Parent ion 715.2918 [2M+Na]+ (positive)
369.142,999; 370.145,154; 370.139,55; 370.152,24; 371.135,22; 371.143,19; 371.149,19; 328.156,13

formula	C19H23FN2OS
precursor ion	C38H46F2N4NaO2S2+
instrument	Bruker timsTOF Pro 2
collision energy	40 eV
ccs	264.1
